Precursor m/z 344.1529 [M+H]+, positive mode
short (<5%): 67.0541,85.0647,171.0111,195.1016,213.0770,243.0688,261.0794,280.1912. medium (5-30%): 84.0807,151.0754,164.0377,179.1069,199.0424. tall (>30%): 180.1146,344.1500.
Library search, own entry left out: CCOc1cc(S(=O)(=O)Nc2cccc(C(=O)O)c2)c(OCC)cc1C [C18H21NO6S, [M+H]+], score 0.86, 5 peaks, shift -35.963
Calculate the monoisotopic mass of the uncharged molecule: 343.1453
Molecular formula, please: C16H25NO5S
Which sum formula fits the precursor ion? C16H26NO5S+
Assign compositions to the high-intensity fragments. 199.0424 C9H11O3S+, 180.1146 C11H16O2+, 179.1069 C11H15O2+, 164.0377 C5H10NO3S+, 151.0754 C9H11O2+, 85.0647 C5H9O+, 84.0807 C5H10N+
Compound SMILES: CCOc1cc(S(=O)(=O)NCC2CCCO2)c(OCC)cc1C
MS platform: Orbitrap ID-X
CE: NCE 20%
